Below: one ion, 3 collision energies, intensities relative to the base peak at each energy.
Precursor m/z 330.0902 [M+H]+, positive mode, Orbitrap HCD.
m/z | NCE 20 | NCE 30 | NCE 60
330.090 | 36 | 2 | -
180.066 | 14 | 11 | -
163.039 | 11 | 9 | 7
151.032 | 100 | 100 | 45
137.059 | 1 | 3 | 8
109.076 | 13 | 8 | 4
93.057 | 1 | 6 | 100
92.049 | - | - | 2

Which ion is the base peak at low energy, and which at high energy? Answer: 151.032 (C7H7N2S+) and 93.057 (C6H7N+), respectively.
What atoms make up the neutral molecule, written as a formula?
C16H15N3O3S
What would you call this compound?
N-(2,3-dihydro-1,4-benzodioxin-6-ylcarbonyl)-N'-(3-pyridinylmethyl)thiourea
What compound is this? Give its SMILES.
O=C(NC(=S)NCc1cccnc1)c1ccc2c(c1)OCCO2
